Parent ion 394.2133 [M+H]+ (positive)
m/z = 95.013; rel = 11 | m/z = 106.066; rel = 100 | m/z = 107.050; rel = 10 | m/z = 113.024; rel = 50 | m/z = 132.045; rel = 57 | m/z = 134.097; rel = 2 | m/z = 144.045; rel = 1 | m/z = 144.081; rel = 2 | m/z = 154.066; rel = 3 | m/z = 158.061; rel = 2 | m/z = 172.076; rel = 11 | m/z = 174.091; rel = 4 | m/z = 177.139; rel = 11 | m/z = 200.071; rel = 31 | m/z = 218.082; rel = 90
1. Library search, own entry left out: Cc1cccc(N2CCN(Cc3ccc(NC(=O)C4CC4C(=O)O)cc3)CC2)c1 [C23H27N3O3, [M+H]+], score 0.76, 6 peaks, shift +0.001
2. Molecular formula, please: C23H27N3O3
3. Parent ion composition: C23H28N3O3+
4. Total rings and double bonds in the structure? 12
5. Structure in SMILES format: Cc1cccc(N2CCN(Cc3ccc(NC(=O)C4(C(=O)O)CC4)cc3)CC2)c1
6. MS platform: Bruker timsTOF Pro 2
7. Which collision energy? 40 eV
8. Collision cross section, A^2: 212.4
